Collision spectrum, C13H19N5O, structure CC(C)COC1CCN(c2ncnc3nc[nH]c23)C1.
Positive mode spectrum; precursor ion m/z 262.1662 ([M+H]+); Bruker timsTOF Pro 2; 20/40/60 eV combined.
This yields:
m_z: 92.0253, rel_int: 3
m_z: 94.0407, rel_int: 3
m_z: 119.0360, rel_int: 16, id: C5H3N4+
m_z: 121.0515, rel_int: 5, id: C5H5N4+
m_z: 136.0625, rel_int: 3, id: C5H6N5+
m_z: 144.0565, rel_int: 3
m_z: 146.0559, rel_int: 4
m_z: 148.0626, rel_int: 7, id: C6H6N5+
m_z: 159.0672, rel_int: 3, id: C8H7N4+
m_z: 160.0626, rel_int: 2, id: C7H6N5+
m_z: 161.0466, rel_int: 4, id: C7H5N4O+
m_z: 161.0829, rel_int: 5, id: C8H9N4+
m_z: 171.0672, rel_int: 8, id: C9H7N4+
m_z: 172.0646, rel_int: 2
m_z: 173.0702, rel_int: 9
m_z: 178.0729, rel_int: 3, id: C7H8N5O+
m_z: 186.0781, rel_int: 2, id: C9H8N5+
m_z: 188.0937, rel_int: 48, id: C9H10N5+
m_z: 206.1043, rel_int: 6, id: C9H12N5O+
m_z: 262.1673, rel_int: 100, id: C13H20N5O+
